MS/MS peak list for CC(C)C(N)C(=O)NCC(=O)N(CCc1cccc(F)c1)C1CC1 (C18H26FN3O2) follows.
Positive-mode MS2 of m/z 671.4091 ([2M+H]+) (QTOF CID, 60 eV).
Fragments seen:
peak_list <- data.frame(mz = c(72.081, 129.102, 157.097, 180.119, 237.140),
  rel = c(11, 5, 6, 100, 71),
  assignment = c("C4H10N+", "C6H13N2O+", "C7H13N2O2+", "C11H15FN+", "C13H18FN2O+"))
CCS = 251.8
